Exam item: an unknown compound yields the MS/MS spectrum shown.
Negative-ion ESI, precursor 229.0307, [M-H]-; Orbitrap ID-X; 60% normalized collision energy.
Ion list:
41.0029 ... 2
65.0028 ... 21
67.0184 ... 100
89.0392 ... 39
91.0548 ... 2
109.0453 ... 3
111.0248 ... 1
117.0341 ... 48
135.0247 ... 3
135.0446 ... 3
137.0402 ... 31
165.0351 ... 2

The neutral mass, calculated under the [M-H]- assumption, is 229.0307 + 1.0073 = 230.0380 Da.
Mass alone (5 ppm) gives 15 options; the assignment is C10H8F2O4, error -4.7 ppm, RDBE 6.
Fragment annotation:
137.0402 C8H6FO-, loss of C2HFO3
135.0247 C8H4FO-, loss of C2H3FO3
117.0341 C8H5O-, loss of C2H2F2O3
109.0453 C7H6F-, loss of C3HFO4
89.0392 C7H5-, loss of C3H2F2O4
Conclusion: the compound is O=C(O)C1Cc2ccc(OC(F)F)cc2O1, formula C10H8F2O4.
